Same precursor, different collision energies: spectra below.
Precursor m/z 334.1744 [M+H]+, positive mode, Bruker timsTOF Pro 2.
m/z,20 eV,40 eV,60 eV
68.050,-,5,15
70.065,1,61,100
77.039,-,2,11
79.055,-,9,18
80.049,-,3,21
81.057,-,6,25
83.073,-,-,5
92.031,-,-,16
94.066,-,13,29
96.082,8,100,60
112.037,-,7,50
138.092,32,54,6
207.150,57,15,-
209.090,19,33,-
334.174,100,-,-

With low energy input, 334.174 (C15H23F3N3O2+) is the prominent product ion; with high energy input, 70.065 (C4H8N+) is.
1. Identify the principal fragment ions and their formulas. 209.090 C8H12F3N2O+, 207.150 C12H19N2O+, 112.037 C3H5F3N+, 96.082 C6H10N+, 94.066 C6H8N+, 92.031 C3H4F2N+, 81.057 C5H7N+, 80.049 C5H6N+
2. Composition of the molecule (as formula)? C15H22F3N3O2
3. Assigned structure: CC(C)(C)c1cnc(CN2CCCC2C(=O)NCC(F)(F)F)o1
